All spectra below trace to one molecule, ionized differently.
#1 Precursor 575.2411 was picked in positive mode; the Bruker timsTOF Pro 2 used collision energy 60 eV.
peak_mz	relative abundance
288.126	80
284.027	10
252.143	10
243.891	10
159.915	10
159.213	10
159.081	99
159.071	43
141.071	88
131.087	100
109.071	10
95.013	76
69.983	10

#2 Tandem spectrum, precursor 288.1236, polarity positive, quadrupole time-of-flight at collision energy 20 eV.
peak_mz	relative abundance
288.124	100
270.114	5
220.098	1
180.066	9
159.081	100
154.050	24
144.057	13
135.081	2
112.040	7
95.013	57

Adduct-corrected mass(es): 287.1169 from 575.2411 as [2M+H]+, 287.1163 from 288.1236 as [M+H]+.
Q: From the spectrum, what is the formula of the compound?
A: C16H17NO4
Q: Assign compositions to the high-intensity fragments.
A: from the [2M+H]+ precursor, 288.126 C16H18NO4+; 159.081 C11H11O+; 141.071 C11H9+; 131.087 C10H11+; 95.013 C5H3O2+
Q: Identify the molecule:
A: 1-(furan-3-carbonyl)-5-(3-methoxyphenyl)pyrrolidin-3-ol
Q: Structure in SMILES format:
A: COc1cccc(C2CC(O)CN2C(=O)c2ccoc2)c1
